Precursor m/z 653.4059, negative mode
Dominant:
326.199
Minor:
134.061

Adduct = [2M-H]-
Formula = C18H25N5O
Fragments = 326.199 C18H24N5O-; 134.061 C8H8NO-
Smiles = CNc1cc(N2CCCC2CNC(C)c2cccc(O)c2)ncn1
Instrument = Bruker timsTOF Pro 2
Collision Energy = 20/40/60 eV combined
Ccs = 243.7
